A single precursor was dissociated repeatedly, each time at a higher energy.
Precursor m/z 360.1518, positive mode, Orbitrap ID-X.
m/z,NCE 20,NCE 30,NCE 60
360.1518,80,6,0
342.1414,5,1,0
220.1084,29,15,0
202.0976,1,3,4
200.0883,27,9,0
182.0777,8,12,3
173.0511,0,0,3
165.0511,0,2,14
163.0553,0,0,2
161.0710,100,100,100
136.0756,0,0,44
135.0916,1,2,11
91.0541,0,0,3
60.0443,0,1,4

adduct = [M+H]+
formula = C19H19F2N3O2
smiles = O=C(Nc1ccc2c(n1)CCC2)N1CC(O)CC1c1ccc(F)c(F)c1
